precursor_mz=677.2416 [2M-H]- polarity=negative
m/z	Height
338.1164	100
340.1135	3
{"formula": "C17H22ClNO4", "instrument": "Bruker timsTOF Pro 2", "collision_energy": "20 eV", "ccs": "256.6"}
